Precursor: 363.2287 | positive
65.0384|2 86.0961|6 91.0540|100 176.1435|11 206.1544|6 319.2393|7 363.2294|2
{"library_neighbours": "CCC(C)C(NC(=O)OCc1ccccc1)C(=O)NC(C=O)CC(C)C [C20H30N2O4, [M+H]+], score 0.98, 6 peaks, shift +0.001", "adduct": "[M+H]+", "formula": "C20H30N2O4", "diagnostic_ions": "91.0540 = benzyl/tropylium; 86.0961 = leucine/isoleucine immonium", "rdbe": "7", "class": "Benzenoids > Benzene and substituted derivatives", "smiles": "C(CCC)C(C=O)NC(=O)C(CC(C)C)NC(=O)OCc1ccccc1", "name": "calpeptin", "instrument": "Orbitrap ID-X", "collision_energy": "merged NCE 15/20/60"}
